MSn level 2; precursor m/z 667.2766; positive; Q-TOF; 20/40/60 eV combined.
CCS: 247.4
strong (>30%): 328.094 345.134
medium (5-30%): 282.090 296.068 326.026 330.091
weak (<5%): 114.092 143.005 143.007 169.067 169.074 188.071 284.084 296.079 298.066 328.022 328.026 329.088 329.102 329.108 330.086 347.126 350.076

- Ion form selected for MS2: [2M+Na]+
- Monoisotopic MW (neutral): 322.1430
- Elemental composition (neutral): C18H18N4O2
- Groups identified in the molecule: amide; benzene ring; pyridine
- Inferred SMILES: CNC(=O)Cc1noc(-c2cc(C3CC3)nc3ccc(C)cc23)n1
- Identity: 2-[5-(2-cyclopropyl-6-methylquinolin-4-yl)-1,2,4-oxadiazol-3-yl]-N-methylacetamide
